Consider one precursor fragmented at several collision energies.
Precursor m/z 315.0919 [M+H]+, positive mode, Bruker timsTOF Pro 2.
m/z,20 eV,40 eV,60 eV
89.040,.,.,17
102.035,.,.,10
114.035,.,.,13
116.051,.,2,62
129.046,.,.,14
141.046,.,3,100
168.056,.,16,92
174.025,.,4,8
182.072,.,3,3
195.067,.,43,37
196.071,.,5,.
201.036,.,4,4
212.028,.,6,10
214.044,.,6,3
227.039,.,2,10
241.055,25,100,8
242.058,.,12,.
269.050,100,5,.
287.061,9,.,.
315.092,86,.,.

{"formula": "C15H14N4O2S", "smiles": "C(Sc1ncnc2c1cnn2-c1ccccc1)C(=O)OCC"}
